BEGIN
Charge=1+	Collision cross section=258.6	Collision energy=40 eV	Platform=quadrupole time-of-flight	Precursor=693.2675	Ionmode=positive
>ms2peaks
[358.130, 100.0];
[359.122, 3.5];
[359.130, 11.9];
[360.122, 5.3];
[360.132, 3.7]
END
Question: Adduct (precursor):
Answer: [2M+Na]+
Question: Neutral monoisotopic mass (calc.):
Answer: 335.1401
Question: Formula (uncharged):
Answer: C17H22ClN3O2
